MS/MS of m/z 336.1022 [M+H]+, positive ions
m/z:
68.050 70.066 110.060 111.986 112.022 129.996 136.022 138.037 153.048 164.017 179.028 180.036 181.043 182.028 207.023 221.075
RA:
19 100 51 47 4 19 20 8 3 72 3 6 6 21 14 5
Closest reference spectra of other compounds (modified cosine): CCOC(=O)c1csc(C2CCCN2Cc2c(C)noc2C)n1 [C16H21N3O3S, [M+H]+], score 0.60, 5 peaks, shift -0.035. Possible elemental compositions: C18H16F3NS (-1.9 ppm), C17H19Cl2N3 (-2.0 ppm), C15H17N3O4S (+2.8 ppm), C15H17F4NOS (-5.3 ppm), C10H21ClF2N3O3P (-8.3 ppm); 78 CHNOPSFCl formulas within 10 ppm. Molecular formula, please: C15H17N3O4S. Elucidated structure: Cc1noc(C)c1CC(=O)N1CCCC1c1nc(C(=O)O)cs1. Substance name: 2-{1-[2-(3,5-dimethyl-1,2-oxazol-4-yl)acetyl]pyrrolidin-2-yl}-1,3-thiazole-4-carboxylic acid. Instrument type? Bruker timsTOF Pro 2. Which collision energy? 40 eV. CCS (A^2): 167.7.
